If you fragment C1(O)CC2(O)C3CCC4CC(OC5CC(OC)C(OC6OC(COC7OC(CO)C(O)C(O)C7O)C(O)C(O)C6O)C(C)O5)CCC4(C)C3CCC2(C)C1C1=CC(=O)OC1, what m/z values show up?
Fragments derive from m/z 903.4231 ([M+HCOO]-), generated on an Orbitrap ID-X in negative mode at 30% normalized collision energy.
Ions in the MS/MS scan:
mass/charge	INTENSITY
71.014	0.71
89.024	0.49
101.024	1.00
113.024	0.50
119.035	0.28
127.040	0.73
161.046	0.92
179.056	0.31
